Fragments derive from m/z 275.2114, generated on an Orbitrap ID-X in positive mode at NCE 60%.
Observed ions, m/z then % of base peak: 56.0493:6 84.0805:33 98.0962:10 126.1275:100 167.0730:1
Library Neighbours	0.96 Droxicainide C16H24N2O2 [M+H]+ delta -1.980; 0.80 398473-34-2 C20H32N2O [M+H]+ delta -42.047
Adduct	[M+H]+
Candidate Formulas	C17H26N2O (-1.4 ppm), C10H23FN8 (+4.2 ppm)
Formula	C17H26N2O
Diagnostic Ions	84.0805 = tetrahydropyridinium (piperidine type)
Class	Organic acids and derivatives > Carboxylic acids and derivatives > Amino acids, peptides, and analogues
Smiles	CCCN1CCCCC1C(=O)Nc1c(C)cccc1C
Name	Ropivacaine
